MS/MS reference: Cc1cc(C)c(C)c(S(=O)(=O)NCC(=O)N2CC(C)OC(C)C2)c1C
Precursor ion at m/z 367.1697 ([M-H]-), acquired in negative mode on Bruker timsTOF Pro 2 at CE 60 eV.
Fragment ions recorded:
63.962 (100), 64.969 (33), 133.102 (75), 149.096 (5), 158.098 (4), 163.059 (4), 179.051 (4), 197.063 (19), 197.073 (6), 212.070 (4)
